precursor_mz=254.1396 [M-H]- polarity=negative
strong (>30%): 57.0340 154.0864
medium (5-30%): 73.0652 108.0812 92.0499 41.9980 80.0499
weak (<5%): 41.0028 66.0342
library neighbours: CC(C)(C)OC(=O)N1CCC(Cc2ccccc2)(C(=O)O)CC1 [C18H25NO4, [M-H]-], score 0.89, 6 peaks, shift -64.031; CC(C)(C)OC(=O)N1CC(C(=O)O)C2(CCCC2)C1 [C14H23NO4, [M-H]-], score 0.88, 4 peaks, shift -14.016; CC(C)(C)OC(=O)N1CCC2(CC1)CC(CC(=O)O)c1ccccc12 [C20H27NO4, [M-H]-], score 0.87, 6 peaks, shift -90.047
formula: C13H21NO4
fragments: 108.0812 C7H10N-; 92.0499 C6H6N-; 80.0499 C5H6N-; 73.0652 C4H9O-; 66.0342 C4H4N-; 57.0340 C3H5O-; 41.9980 CNO-; 41.0028 C2HO-
smiles: CC(C)(C)OC(=O)N1CC2C(C1C(=O)O)C2(C)C
instrument: Orbitrap ID-X
collision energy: NCE 60%
